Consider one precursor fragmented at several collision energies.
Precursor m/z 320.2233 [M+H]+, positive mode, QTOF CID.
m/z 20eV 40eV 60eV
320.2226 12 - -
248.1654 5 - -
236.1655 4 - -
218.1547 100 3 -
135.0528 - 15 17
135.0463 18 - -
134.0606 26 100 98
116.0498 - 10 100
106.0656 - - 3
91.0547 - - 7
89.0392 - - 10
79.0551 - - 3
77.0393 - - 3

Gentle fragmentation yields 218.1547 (C14H20NO+) as the main ion, while stronger fragmentation makes 116.0498 (C8H6N+) the main ion.
Q: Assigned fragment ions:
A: 218.1547 C14H20NO+; 135.0463 C8H7O2+; 134.0606 C8H8NO+; 116.0498 C8H6N+
Q: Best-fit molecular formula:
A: C19H29NO3
Q: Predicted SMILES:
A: CC(NC(=O)c1ccccc1COC1CCOCC1)C(C)(C)C
